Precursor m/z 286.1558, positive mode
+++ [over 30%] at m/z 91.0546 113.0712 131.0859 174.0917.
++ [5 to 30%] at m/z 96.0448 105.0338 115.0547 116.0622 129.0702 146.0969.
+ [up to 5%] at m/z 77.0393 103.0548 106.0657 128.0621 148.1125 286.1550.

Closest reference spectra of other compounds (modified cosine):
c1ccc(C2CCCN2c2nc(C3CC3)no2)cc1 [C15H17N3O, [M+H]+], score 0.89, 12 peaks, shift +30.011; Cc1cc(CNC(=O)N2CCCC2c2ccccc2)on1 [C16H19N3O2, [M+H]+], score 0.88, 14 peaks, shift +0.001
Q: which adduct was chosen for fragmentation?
[M+H]+
Candidate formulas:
C13H20FN3O3 (-1.2 ppm), C16H19N3O2 (+2.8 ppm), C14H24NO3P (-3.0 ppm), C10H21F2N3O4 (-5.2 ppm), C9H16FN9O (+8.2 ppm); 21 CHNOPSFCl formulas within 10 ppm
So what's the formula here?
C16H19N3O2
Elemental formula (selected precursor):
C16H20N3O2+
Top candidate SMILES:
Cc1cc(CNC(=O)N2CCCC2c2ccccc2)no1
MS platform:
Bruker timsTOF Pro 2
Energy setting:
stepped 20/40/60 eV
Collision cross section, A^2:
165.2
